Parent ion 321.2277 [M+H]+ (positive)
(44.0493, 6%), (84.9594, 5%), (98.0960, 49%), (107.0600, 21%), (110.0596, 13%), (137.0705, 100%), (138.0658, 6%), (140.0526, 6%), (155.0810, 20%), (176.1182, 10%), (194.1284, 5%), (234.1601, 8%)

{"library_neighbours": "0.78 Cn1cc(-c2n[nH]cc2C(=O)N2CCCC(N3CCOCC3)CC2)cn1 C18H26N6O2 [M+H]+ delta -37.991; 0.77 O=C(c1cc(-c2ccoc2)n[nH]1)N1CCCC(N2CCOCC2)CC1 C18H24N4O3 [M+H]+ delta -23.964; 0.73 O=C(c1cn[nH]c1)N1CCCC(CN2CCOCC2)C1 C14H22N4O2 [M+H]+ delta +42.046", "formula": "C17H28N4O2", "fragments": "176.1182 C10H14N3+; 137.0705 C7H9N2O+; 110.0596 C6H8NO+; 107.0600 C6H7N2+; 98.0960 C6H12N+", "smiles": "C1CCN(Cc2n[nH]c3c2COCC3)C(CN2CCOCC2)C1", "name": "4-{[1-({1H,4H,6H,7H-pyrano[4,3-c]pyrazol-3-yl}methyl)piperidin-2-yl]methyl}morpholine", "instrument": "Orbitrap ID-X", "collision_energy": "NCE 60"}
